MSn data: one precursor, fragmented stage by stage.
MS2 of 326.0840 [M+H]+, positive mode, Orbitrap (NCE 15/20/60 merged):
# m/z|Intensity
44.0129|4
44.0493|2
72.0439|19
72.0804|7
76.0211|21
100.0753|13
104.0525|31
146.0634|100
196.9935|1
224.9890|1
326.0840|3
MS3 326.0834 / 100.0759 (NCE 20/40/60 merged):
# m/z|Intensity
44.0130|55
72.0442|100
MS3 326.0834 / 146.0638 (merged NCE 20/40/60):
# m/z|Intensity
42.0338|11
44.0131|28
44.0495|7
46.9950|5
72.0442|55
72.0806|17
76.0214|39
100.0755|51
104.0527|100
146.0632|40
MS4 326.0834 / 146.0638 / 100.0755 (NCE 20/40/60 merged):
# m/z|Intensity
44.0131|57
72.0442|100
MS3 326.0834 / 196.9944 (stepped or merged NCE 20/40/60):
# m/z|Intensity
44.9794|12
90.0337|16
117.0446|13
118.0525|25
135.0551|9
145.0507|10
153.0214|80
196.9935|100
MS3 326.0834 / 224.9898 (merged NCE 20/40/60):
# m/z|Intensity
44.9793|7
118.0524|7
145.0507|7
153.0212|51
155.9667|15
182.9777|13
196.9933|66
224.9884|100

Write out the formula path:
C13H17ClN5OS+, minus C8H7ClN4S gives C5H10NO+
C13H17ClN5OS+, minus C7H5ClN4 gives C6H12NOS+, minus CH2S gives C5H10NO+
What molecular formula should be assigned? C13H16ClN5OS. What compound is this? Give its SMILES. CCN(CC)C(=O)CSc1nnnn1-c1ccc(Cl)cc1.
